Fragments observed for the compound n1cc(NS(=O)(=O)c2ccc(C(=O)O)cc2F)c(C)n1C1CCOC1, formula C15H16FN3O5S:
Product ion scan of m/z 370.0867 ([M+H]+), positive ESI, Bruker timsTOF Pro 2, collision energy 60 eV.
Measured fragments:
* 136.088 100
* 96.056 23
* 110.072 18
* 71.050 13
* 109.063 12
* 137.095 10
* 97.065 10
* 95.062 7
CCS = 184.7
